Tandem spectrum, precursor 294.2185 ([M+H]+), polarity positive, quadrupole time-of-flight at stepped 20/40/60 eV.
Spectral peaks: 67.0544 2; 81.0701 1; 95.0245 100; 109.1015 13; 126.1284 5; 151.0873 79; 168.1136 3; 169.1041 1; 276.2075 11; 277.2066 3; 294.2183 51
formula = C16H27N3O2
smiles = n1(CC(C)C)cc(C(=O)NCC2CCCC(C)(C)O2)cn1
